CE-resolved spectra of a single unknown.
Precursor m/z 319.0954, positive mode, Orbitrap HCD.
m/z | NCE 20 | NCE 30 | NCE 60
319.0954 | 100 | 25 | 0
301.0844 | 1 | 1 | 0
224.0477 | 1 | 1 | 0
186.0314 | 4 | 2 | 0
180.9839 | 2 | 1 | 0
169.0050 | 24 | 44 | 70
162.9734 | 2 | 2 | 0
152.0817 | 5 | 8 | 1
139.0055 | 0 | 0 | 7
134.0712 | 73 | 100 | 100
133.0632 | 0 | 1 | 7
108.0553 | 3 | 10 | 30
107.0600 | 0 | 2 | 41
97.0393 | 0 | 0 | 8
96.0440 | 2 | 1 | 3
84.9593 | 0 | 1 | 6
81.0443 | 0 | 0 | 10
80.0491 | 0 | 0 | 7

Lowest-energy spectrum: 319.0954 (C15H16ClN4O2+) on top. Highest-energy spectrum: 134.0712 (C7H8N3+) on top.
ADDUCT	[M+H]+
FRAGMENTS	169.0050 C8H6ClO2+, 134.0712 C7H8N3+, 108.0553 C5H6N3+, 107.0600 C6H7N2+, 81.0443 C4H5N2+
FORMULA	C15H15ClN4O2
SMILES	COc1ccc(Cl)cc1C(=O)NC1CN(c2cnccn2)C1
